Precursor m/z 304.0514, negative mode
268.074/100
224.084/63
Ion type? [M+Cl]-. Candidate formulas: C13H16ClNO3 (+0.5 ppm), C12H8FN7 (-1.9 ppm), C11H12FN3O4 (+3.0 ppm); 14 CHNOPSFCl formulas within 5 ppm. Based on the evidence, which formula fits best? C13H16ClNO3. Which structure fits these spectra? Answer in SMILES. CC(C)(C)C(=O)NCc1ccc(Cl)c(C(=O)O)c1. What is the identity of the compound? 2-chloro-5-[(2,2-dimethylpropanamido)methyl]benzoic acid. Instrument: Orbitrap ID-X. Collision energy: NCE 20%.
